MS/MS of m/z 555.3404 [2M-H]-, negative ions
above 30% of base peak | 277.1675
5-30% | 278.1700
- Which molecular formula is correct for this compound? C14H22N4O2
- Instrument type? Bruker timsTOF Pro 2
- CE: 20 eV
- CCS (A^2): 238.6
